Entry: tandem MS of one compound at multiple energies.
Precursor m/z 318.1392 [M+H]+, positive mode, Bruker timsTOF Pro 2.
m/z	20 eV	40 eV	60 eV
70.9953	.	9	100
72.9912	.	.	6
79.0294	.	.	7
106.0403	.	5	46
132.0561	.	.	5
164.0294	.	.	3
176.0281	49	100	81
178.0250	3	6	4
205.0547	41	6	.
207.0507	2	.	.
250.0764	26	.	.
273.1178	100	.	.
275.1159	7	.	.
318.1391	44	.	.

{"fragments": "273.1178 C14H17N4S+; 250.0764 C10H12N5OS+; 205.0547 C9H9N4S+; 176.0281 C8H6N3S+", "formula": "C15H19N5OS", "smiles": "c1(-c2ncccn2)nc(CN(CC(N)=O)C2CCCC2)cs1"}
